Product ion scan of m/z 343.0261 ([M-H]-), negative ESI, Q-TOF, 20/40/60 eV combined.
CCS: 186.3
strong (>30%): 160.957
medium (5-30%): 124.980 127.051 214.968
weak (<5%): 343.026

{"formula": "C14H14Cl2N2O4", "smiles": "CC(Oc1ccc(Cl)cc1Cl)C(=O)N1CC2(CNC(=O)O2)C1", "name": "2-[2-(2,4-dichlorophenoxy)propanoyl]-5-oxa-2,7-diazaspiro[3.4]octan-6-one"}
